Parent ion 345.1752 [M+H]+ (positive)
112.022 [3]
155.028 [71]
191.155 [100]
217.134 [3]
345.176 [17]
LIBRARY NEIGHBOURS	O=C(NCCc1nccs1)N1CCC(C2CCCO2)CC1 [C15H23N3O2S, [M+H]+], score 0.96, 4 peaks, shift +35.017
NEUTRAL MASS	344.1671
CANDIDATE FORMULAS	C15H31ClFO3P (-1.2 ppm), C18H24N4OS (+2.4 ppm), C10H20N10O4 (+3.0 ppm), C17H28O5S (+6.3 ppm), C14H26F2O7 (+9.5 ppm); 49 CHNOPSFCl formulas within 10 ppm
FORMULA	C18H24N4OS
SMILES	Cc1cccc(N2CCN(C(=O)NCCc3nccs3)CC2)c1C
NAME	4-(2,3-dimethylphenyl)-N-[2-(1,3-thiazol-2-yl)ethyl]piperazine-1-carboxamide
INSTRUMENT	Bruker timsTOF Pro 2
COLLISION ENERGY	20 eV
CCS	190.3
